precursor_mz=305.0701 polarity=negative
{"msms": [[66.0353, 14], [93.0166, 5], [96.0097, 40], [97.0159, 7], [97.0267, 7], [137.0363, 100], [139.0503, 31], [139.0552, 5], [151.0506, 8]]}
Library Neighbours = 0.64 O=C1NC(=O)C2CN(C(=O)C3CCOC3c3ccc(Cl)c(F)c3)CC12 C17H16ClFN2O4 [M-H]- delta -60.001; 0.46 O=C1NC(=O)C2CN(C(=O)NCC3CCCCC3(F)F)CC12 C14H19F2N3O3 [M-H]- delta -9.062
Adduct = [M-H]-
Candidate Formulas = C10H12F2N4O5 (-0.7 ppm), C15H15ClN2O3 (+0.8 ppm), C13H11FN4O4 (+3.1 ppm), C9H17ClF2N2O5 (-6.6 ppm), C12H14F3N2O2P (+9.4 ppm); 66 CHNOPSFCl formulas within 10 ppm
Formula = C15H15ClN2O3
Fragments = 151.0506 C7H7N2O2-; 139.0503 C6H7N2O2-; 137.0363 C6H5N2O2-; 96.0097 C4H2NO2-; 66.0353 C4H4N-
Smiles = O=C1NC(=O)C2CN(Cc3cc(Cl)cc4c3OCC4)CC12
Instrument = Bruker timsTOF Pro 2
Collision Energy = 60 eV
Ccs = 172.6
